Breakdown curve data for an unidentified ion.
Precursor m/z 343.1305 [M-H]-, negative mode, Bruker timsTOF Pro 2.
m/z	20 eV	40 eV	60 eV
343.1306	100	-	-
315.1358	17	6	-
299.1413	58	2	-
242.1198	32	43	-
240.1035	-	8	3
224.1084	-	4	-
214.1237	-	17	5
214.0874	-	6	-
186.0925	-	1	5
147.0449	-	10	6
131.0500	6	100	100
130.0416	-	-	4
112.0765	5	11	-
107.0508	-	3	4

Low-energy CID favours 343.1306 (C18H19N2O5-), whereas high-energy CID favours 131.0500 (C9H7O-).
{"fragments": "315.1358 C17H19N2O4-; 299.1413 C17H19N2O3-; 242.1198 C15H16NO2-; 214.1237 C14H16NO-; 147.0449 C9H7O2-; 131.0500 C9H7O-; 112.0765 C6H10NO-", "formula": "C18H20N2O5", "smiles": "O=C(O)C1CCC(C(=O)NC)CN1C(=O)c1coc2c(C)cccc12", "name": "(2S,5S)-1-(7-methyl-1-benzofuran-3-carbonyl)-5-(methylcarbamoyl)piperidine-2-carboxylic acid"}
